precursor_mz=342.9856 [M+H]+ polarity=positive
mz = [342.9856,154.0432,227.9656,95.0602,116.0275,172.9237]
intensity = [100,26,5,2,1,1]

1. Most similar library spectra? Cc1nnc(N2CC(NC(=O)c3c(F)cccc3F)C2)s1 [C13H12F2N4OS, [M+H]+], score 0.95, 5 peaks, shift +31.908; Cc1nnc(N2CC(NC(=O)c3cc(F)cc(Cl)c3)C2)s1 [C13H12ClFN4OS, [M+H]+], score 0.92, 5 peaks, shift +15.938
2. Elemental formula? C11H11BrN4O2S
3. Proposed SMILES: Cc1nnc(N2CC(NC(=O)c3ccc(Br)o3)C2)s1
4. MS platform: Orbitrap ID-X
5. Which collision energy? NCE 20
